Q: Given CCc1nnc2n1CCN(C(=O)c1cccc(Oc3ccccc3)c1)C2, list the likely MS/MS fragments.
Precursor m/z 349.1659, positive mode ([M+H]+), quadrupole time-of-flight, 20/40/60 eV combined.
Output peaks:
115.055 / 29,
141.070 / 73,
168.057 / 3,
169.065 / 18,
197.060 / 68,
349.167 / 100
